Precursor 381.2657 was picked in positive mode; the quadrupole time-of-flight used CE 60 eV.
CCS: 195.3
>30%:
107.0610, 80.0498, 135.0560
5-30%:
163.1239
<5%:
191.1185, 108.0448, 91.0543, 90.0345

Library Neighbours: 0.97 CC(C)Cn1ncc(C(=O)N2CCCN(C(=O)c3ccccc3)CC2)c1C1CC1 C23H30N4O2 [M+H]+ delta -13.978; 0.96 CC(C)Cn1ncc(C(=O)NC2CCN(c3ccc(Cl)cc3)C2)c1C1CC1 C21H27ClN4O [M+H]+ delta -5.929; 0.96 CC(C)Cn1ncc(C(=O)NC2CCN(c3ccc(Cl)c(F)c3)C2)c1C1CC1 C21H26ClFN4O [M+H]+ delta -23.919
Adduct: [M+H]+
Formula: C23H32N4O
Groups: amide, tertiary amine, benzene ring, pyrazole
Smiles: CC(C)Cn1ncc(C(=O)N2CCCN(Cc3ccccc3)CC2)c1C1CC1
